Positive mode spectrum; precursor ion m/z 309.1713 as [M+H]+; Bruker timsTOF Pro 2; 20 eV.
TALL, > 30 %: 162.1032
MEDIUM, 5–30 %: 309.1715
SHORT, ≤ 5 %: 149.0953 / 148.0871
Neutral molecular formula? C18H20N4O. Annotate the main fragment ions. 162.1032 C9H12N3+. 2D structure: Cc1ncc2c(n1)CN(CC(=O)N1CCc3ccccc31)CC2.
